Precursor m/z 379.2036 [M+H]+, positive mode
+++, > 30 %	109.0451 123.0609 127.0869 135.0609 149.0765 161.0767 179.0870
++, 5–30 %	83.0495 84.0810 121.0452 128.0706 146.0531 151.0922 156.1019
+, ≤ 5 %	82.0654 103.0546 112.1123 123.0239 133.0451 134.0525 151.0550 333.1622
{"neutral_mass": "378.1955", "formula": "C20H27FN2O4", "fragments": "179.0870 C11H12FO+, 161.0767 C11H10F+, 149.0765 C10H10F+, 135.0609 C9H8F+, 109.0451 C7H6F+", "diagnostic_ions": "109.0451 = fluorobenzyl; 84.0810 = tetrahydropyridinium (piperidine type)", "groups": "amide; carbamate; benzene ring; piperidine; aryl fluoride", "smiles": "CCOC(=O)N1CCC(NC(=O)C2(c3cccc(F)c3)CCOCC2)CC1", "instrument": "Bruker timsTOF Pro 2", "collision_energy": "40 eV", "ccs": "189.5"}
